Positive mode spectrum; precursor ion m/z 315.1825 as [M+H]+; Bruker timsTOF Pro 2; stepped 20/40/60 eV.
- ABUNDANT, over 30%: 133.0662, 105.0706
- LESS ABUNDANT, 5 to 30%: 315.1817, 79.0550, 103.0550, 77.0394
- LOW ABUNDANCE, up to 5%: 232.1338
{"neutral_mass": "314.1743", "precursor_ion": "C17H23N4O2+", "fragments": "133.0662 C9H9O+; 105.0706 C8H9+; 103.0550 C8H7+; 77.0394 C6H5+", "diagnostic_ions": "77.0394 = phenyl", "formula": "C17H22N4O2", "rdbe": "9", "groups": "amide; methoxy; benzene ring; pyrrolidine", "smiles": "COC1CC(c2nncn2C)N(C(=O)c2ccc(C)cc2C)C1"}
